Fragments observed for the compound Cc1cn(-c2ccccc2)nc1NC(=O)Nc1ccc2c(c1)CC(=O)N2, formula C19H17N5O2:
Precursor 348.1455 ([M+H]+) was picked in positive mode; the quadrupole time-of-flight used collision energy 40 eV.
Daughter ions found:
[117.058|61 (C8H7N+); 119.061|33 (C7H7N2+); 121.077|277 (C7H9N2+); 128.049|40 (C9H6N+); 130.066|92; 132.081|80; 149.071|562 (C8H9N2O+); 157.076|128 (C10H9N2+); 172.088|71 (C10H10N3+); 174.103|152 (C10H12N3+); 200.082|999 (C11H10N3O+)]
